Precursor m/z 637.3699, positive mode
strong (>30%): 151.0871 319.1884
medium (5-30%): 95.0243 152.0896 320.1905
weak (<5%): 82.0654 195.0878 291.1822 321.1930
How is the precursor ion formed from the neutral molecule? [2M+H]+
Which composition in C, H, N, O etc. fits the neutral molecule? C15H22N6O2
Top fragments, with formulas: 319.1884 C15H23N6O2+, 195.0878 C8H11N4O2+, 151.0871 C8H11N2O+, 95.0243 C4H3N2O+, 82.0654 C5H8N+
Functional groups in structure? amide, alcohol, pyrrolidine, pyrazole
Give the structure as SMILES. CC(C)Cn1cc(C(=O)N2CCC(O)(Cn3ccnn3)C2)cn1
Instrument: Bruker timsTOF Pro 2
Collision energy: stepped 20/40/60 eV
Collision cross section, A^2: 257.1
